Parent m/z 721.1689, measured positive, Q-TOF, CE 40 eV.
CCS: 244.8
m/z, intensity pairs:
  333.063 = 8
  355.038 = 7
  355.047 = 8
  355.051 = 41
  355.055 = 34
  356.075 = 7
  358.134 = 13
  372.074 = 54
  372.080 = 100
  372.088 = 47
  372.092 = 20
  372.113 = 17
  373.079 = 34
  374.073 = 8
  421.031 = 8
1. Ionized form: [2M+Na]+
2. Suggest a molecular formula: C16H16FN3O3S
3. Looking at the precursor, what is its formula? C32H32F2N6NaO6S2+
